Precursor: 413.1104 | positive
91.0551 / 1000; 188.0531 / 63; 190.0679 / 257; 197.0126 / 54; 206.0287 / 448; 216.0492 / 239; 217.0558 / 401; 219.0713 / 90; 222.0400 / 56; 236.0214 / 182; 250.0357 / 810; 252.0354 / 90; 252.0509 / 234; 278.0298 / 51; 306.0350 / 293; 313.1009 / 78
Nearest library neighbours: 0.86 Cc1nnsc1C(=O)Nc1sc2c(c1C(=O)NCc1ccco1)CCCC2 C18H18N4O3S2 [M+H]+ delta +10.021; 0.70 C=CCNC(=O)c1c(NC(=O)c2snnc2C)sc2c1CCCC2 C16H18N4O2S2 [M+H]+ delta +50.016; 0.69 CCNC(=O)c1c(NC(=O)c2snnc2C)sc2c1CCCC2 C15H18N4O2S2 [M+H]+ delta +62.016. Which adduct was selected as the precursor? [M+H]+. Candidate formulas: C20H20N4O2S2 (+0.9 ppm), C30H17Cl (+3.0 ppm), C15H23ClF5O3P (+9.2 ppm), C11H21ClF4N6O2S (-9.7 ppm); 243 CHNOPSFCl formulas within 10 ppm. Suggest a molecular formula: C20H20N4O2S2. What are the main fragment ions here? 313.1009 C17H17N2O2S+; 306.0350 C13H12N3O2S2+; 252.0354 C14H8N2OS+; 216.0492 C12H10NOS+; 91.0551 C7H7+. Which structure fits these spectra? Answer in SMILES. C(=O)(NCc1ccccc1)c1c(NC(=O)c2snnc2C)sc2c1CCCC2. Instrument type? Bruker timsTOF Pro 2. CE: 40 eV. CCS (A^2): 202.4.
